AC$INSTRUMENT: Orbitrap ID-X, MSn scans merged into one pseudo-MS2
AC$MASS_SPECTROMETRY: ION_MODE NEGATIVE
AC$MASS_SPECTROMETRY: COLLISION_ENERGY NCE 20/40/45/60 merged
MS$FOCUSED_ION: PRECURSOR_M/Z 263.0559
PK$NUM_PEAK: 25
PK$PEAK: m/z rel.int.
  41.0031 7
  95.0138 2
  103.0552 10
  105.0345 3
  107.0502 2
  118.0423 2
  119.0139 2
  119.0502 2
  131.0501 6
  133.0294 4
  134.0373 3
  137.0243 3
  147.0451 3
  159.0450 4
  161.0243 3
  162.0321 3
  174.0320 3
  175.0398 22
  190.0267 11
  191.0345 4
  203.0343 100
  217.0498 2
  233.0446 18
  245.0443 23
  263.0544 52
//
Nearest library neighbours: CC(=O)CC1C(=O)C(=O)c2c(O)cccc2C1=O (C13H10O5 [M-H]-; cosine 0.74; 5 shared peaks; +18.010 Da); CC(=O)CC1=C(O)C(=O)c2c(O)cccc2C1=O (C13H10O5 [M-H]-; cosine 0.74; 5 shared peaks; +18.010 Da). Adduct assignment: [M-H]-. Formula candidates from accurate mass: C11H14F2O3S (0.0 ppm), C13H12O6 (-0.8 ppm), C9H8F4N4O (-0.9 ppm), C8H13ClN4O4 (+2.4 ppm), C7H13N4O5P (+3.1 ppm); 17 CHNOPSFCl formulas within 5 ppm. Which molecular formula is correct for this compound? C13H12O6. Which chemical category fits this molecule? Organoheterocyclic compounds > Benzopyrans > 1-benzopyrans. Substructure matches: phenol; alcohol; benzene ring. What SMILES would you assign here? CC1(O)Cc2oc3cc(O)c(O)cc3c(=O)c2CO1. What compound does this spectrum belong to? Penialidin F. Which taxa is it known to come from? Penicillium simplicissimum, Penicillium janthinellum, among others.
